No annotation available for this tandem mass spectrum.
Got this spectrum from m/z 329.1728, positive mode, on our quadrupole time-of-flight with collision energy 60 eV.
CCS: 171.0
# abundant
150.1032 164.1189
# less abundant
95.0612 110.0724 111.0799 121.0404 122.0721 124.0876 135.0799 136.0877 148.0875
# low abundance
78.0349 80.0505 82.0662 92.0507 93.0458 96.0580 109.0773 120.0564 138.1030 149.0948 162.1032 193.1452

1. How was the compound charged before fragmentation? [M+H]+
2. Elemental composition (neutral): C16H20N6O2
3. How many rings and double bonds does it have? 10
4. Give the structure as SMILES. CCc1nnc2n1CC(CNCc1nc(-c3ccco3)no1)CC2
